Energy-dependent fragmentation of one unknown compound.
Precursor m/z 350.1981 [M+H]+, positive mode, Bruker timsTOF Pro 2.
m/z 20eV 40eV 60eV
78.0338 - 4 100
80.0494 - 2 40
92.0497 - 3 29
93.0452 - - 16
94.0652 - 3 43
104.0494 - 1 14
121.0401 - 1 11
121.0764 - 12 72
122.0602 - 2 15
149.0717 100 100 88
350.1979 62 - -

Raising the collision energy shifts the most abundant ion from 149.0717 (C8H9N2O+) to 78.0338 (C5H4N+).
1. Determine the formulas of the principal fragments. 149.0717 C8H9N2O+; 121.0764 C7H9N2+; 121.0401 C6H5N2O+; 104.0494 C7H6N+; 94.0652 C6H8N+; 93.0452 C5H5N2+; 92.0497 C6H6N+; 80.0494 C5H6N+
2. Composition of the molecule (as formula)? C20H23N5O
3. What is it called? 2-{4-[2-(dimethylamino)pyridine-3-carbonyl]-1,4-diazepan-1-yl}benzonitrile
4. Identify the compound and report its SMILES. CN(C)c1ncccc1C(=O)N1CCCN(c2ccccc2C#N)CC1
